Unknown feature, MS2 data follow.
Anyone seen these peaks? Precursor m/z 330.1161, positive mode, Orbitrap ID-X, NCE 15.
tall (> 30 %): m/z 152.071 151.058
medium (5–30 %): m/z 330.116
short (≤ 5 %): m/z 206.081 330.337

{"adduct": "[M+H]+", "formula": "C18H19NO3S", "groups": "amide; thioether; benzene ring", "smiles": "Cc1ccc(SC(C)C(=O)Nc2ccc3c(c2)OCCO3)cc1"}
